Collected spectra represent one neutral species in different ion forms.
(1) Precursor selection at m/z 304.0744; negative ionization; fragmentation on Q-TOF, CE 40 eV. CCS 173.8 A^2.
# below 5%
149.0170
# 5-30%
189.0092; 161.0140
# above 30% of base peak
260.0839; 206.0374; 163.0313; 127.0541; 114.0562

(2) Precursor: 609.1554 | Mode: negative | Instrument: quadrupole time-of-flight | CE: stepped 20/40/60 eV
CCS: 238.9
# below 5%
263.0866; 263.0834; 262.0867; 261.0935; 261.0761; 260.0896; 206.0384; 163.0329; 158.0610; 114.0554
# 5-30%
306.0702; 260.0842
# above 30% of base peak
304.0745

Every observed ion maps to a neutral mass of 305.0817 from 304.0744 as [M-H]-, 305.0813 from 609.1554 as [2M-H]-.
formula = C16H16ClNO3
fragments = from the [2M-H]- precursor, 304.0745 C16H15ClNO3-, 260.0842 C15H15ClNO-, 163.0329 C10H8Cl-
smiles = O=C(O)C1CCN(C(=O)C2C3Cc4cc(Cl)ccc4C32)C1
